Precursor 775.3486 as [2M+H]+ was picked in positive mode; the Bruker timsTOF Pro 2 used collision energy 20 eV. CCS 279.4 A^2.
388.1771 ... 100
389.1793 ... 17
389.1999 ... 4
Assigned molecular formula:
C22H21N5O2
Determine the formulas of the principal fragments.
388.1771 C22H22N5O2+
Rings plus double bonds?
15
